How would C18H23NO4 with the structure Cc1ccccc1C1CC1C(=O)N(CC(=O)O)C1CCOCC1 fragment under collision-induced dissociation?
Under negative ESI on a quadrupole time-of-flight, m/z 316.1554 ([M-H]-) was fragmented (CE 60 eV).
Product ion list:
157.0658  100.0
115.0559  24.1
156.0582  18.7
129.0712  15.2
143.0502  7.8
114.0481  2.3
